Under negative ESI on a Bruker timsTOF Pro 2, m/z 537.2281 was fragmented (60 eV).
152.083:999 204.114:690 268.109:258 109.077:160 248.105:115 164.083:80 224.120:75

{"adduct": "[2M-H]-", "formula": "C12H16FN3O3", "fragments": "248.105 C12H14N3O3-; 224.120 C11H15FN3O-; 204.114 C11H14N3O-; 164.083 C8H10N3O-; 152.083 C7H10N3O-; 109.077 C6H9N2-", "smiles": "CCCn1cc(C(=O)N2CCC(F)(C(=O)O)C2)cn1", "name": "3-fluoro-1-(1-propyl-1H-pyrazole-4-carbonyl)pyrrolidine-3-carboxylic acid"}
